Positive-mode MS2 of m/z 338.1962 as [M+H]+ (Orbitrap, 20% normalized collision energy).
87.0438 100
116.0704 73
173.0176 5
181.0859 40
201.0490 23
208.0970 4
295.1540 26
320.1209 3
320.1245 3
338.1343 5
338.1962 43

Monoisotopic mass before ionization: 337.1889. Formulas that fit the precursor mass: C18H27NO5 (0.0 ppm), C11H24F5N5O (-3.5 ppm), C19H23N5O (-4.0 ppm), C11H25ClFN9 (-4.8 ppm); 13 CHNOPSFCl formulas within 5 ppm. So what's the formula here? C18H27NO5. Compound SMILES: COc1cc(C2NCCC3(OCCO3)C2(C)C)cc(OC)c1OC.
